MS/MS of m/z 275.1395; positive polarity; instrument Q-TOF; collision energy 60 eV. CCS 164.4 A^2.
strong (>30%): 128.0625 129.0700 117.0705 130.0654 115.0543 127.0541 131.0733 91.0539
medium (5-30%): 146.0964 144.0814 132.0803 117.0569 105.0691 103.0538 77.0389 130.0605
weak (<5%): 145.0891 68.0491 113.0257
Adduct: [M+H]+. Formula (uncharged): C15H18N2O3. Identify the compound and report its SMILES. NCC1c2ccccc2CCN1C(=O)C1CC1C(=O)O.
